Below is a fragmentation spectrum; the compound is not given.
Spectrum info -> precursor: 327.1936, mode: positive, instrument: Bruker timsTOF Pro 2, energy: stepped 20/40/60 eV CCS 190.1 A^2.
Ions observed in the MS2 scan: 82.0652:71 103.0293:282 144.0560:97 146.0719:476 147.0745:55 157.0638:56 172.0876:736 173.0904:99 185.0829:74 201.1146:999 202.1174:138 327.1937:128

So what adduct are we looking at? [M+H]+
What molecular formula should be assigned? C17H22N6O
What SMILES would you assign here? c1(N2CCN(Cc3noc(C(C)(C)C)n3)CC2)cc(C#N)ccn1
